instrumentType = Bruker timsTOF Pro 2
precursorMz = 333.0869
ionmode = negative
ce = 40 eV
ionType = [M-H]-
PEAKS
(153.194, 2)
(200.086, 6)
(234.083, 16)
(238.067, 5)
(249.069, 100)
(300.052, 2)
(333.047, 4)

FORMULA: C14H14F4N2O3
FRAGMENTS: 249.069 C12H10FN2O3-, 238.067 C12H10F2NO2-
SMILES: NC(=O)C1CN(C(=O)COc2ccc(F)cc2)CC1C(F)(F)F
